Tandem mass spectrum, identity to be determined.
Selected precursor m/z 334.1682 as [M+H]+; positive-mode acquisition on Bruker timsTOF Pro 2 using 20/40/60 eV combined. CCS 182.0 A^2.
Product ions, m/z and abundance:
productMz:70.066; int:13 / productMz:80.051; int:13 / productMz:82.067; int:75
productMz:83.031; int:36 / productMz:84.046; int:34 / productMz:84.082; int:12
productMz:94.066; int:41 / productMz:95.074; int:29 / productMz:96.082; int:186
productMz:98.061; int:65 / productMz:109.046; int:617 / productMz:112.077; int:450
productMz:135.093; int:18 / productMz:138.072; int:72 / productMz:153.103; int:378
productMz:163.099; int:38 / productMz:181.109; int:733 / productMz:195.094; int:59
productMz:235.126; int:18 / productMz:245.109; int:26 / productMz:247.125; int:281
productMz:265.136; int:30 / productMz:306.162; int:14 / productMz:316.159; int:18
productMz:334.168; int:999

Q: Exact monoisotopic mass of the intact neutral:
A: 333.1601
Q: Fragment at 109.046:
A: C7H6F+
Q: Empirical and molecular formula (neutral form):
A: C16H20FN5O2
Q: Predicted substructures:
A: amide; alcohol; tertiary amine; benzene ring; pyrrolidine; aryl fluoride
Q: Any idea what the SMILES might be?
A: O=C(CN1CCC(O)(Cn2ccnn2)C1)NCc1ccccc1F
